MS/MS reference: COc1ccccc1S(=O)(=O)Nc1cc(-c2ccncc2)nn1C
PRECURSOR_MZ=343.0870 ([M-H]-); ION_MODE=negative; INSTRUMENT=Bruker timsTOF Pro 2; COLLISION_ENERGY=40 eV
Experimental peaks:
**Dominant** 172.076,327.057,221.073,169.052,158.060,170.059,343.091,194.062,171.068
**Intermediate** 173.084,263.094,108.022,129.045,93.036
